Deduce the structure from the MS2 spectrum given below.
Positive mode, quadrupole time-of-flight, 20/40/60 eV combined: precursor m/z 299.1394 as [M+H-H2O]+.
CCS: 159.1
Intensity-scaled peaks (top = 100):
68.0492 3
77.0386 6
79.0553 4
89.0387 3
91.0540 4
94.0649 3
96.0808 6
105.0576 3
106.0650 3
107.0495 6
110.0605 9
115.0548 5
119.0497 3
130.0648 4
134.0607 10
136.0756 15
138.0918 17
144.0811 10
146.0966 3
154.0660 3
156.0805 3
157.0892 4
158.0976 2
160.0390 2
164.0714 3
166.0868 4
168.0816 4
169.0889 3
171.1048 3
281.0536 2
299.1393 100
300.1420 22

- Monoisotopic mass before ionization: 316.1423
- Can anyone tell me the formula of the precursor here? C17H19N2O3+
- Which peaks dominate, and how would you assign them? 144.0811 C10H10N+, 138.0918 C8H12NO+, 136.0756 C8H10NO+, 134.0607 C8H8NO+, 110.0605 C6H8NO+
- The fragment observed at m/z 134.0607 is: C8H8NO+
- Product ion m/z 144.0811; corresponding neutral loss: C7H9NO3
- Which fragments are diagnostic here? 91.0540 = benzyl/tropylium, 77.0386 = phenyl
- Chemical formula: C17H20N2O4
- Which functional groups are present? carboxylic acid, amide, benzene ring
- Structure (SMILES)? Cc1noc(C)c1CC(C)C(=O)NCc1cccc(C(=O)O)c1
- Which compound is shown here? 3-({2-[(3,5-dimethyl-1,2-oxazol-4-yl)methyl]propanamido}methyl)benzoic acid
